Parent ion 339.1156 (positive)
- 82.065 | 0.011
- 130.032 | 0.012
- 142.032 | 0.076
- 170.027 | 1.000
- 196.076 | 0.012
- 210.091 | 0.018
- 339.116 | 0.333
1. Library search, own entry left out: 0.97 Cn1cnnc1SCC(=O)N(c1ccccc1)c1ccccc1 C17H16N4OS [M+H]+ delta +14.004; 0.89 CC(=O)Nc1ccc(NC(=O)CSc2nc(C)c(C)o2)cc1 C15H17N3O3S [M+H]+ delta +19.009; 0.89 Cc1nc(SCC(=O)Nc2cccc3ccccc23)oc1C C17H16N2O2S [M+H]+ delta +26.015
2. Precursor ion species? [M+H]+
3. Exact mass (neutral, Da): 338.1089
4. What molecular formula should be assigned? C19H18N2O2S
5. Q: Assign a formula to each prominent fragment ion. 170.027 C7H8NO2S+; 142.032 C6H8NOS+
6. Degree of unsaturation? 12
7. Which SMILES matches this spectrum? Cc1nc(SCC(=O)N(c2ccccc2)c2ccccc2)oc1C
8. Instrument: Orbitrap ID-X
9. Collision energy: NCE 20%
